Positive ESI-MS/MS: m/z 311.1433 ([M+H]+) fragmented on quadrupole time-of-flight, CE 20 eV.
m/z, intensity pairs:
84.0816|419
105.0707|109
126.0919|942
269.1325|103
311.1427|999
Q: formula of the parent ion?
C15H23N2O3S+
Can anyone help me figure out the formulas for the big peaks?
126.0919 C7H12NO+, 105.0707 C8H9+, 84.0816 C5H10N+
Give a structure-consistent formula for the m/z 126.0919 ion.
C7H12NO+
Which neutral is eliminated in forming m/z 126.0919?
C8H11NO2S
Characteristic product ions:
84.0816 = tetrahydropyridinium (piperidine type)
Formula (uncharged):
C15H22N2O3S
rdbe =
6
Functional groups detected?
amide; sulfonamide; benzene ring; piperidine
Predicted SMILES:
CC(=O)N1CCC(NS(=O)(=O)CCc2ccccc2)CC1
Name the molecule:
N-(1-acetylpiperidin-4-yl)-2-phenylethane-1-sulfonamide
